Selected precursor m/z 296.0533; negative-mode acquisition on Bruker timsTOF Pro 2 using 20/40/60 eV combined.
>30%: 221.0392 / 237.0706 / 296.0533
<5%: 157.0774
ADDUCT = [M-H]-
CANDIDATE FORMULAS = C12H15N3O2S2 (0.0 ppm), C10H9F2N7S (-0.8 ppm), C14H10F3NO3 (-2.4 ppm), C10H12N5O4P (-7.1 ppm), C11H12ClN5O3 (-7.7 ppm); 54 CHNOPSFCl formulas within 10 ppm
FORMULA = C12H15N3O2S2
SMILES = CC(C)(C)c1ccc(S(=O)(=O)Nc2nncs2)cc1
